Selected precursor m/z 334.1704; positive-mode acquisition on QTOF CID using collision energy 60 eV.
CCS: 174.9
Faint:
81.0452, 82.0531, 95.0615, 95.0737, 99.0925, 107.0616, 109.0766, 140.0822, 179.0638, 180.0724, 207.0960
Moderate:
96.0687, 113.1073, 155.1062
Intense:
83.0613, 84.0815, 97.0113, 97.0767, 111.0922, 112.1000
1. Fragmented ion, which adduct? [M+H]+
2. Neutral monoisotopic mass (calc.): 333.1623
3. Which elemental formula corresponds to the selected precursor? C16H24N5OS+
4. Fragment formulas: 112.1000 C6H12N2+; 97.0767 C5H9N2+; 83.0613 C4H7N2+
5. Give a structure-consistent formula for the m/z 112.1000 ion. C6H12N2+
6. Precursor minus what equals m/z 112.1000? C10H12N3OS
7. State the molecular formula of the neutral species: C16H23N5OS
8. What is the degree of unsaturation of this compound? 8
9. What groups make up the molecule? tertiary amine, urea, piperazine, thiophene, imidazole
10. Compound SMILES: CCN1CCN(C(=O)NCc2ccsc2)CC1c1nccn1C
11. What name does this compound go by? 4-ethyl-3-(1-methyl-1H-imidazol-2-yl)-N-[(thiophen-3-yl)methyl]piperazine-1-carboxamide
